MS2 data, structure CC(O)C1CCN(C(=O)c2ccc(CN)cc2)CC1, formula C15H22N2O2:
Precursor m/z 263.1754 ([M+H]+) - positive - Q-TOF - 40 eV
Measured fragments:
Mass;rel. int.;ion
77.039;73;C6H5+
79.055;118;C6H7+
89.039;289;C7H5+
91.054;44;C7H7+
105.034;300;C7H5O+
106.066;250;C7H8N+
116.050;168;C8H6N+
134.061;1000;C8H8NO+
